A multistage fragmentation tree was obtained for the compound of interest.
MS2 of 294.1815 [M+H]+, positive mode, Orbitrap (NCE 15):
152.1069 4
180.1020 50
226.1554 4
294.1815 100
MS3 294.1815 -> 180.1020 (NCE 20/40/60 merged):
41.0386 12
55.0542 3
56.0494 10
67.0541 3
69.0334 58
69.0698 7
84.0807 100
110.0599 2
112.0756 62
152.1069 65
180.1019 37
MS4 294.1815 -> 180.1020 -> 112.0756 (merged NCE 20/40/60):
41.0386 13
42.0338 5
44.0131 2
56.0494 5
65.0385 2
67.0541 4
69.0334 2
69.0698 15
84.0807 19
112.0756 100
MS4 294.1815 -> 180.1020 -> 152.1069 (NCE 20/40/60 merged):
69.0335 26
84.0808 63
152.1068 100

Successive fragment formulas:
C15H24N3O3+ -(C5H10N2O)-> C10H14NO2+ -(C4H4O)-> C6H10NO+
C15H24N3O3+ -(C5H10N2O)-> C10H14NO2+ -(CO)-> C9H14NO+
Neutral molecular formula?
C15H23N3O3
Which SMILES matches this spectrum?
CC1C(=O)NCCN1C(=O)C1CCCN(C(=O)C2CC2)C1
